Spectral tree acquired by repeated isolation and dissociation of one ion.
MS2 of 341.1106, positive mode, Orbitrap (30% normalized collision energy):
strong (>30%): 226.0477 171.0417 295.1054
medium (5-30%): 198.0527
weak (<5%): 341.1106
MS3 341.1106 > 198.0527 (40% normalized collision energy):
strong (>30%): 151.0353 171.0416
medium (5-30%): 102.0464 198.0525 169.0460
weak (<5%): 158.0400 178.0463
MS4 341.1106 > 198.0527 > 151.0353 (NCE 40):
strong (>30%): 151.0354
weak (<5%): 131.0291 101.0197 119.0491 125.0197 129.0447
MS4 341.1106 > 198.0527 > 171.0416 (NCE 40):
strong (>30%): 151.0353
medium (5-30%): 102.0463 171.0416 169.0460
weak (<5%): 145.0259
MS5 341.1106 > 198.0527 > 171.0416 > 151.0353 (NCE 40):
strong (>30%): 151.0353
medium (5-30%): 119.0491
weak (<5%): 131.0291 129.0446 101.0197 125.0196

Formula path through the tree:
C16H16F3N2O3+ -(C6H9NO3)-> C10H7F3N+ -(CH2FN)-> C9H5F2+
C16H16F3N2O3+ -(C6H9NO3)-> C10H7F3N+ -(CHN)-> C9H6F3+ -(FH)-> C9H5F2+
Question: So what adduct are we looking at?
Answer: [M+H]+
Question: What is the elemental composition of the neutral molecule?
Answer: C16H15F3N2O3
Question: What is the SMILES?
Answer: O=C(O)C1CCCN1Cc1coc(-c2ccccc2C(F)(F)F)n1
